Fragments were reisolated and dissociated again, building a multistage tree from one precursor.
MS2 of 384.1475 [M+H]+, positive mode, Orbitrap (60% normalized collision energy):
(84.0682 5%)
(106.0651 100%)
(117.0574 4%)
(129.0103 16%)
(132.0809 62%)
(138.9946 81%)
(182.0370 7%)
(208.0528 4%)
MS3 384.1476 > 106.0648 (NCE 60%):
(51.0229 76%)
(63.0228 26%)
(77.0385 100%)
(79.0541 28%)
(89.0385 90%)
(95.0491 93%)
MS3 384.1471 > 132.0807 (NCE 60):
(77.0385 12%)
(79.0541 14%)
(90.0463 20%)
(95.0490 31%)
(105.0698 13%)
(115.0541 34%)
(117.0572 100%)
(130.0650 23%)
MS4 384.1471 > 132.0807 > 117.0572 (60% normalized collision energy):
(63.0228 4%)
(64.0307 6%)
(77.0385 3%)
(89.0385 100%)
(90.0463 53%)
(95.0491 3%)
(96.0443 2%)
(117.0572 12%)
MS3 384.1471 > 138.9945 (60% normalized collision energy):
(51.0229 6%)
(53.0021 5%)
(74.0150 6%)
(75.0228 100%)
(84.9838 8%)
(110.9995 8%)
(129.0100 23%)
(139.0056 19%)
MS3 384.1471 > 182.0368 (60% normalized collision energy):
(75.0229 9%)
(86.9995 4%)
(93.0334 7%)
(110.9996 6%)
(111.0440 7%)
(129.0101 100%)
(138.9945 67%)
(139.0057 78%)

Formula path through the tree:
C21H23ClN3O2+ -(C14H15ClN2O2)-> C7H8N+
C21H23ClN3O2+ -(C12H13ClN2O2)-> C9H10N+ -(CH3)-> C8H7N+
C21H23ClN3O2+ -(C14H19N3O)-> C7H4ClO+
C21H23ClN3O2+ -(C12H14N2O)-> C9H9ClNO+
- What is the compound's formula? C21H22ClN3O2
- Structure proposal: O=C1Nc2ccccc2CCC1N1CCN(C(=O)c2cccc(Cl)c2)CC1
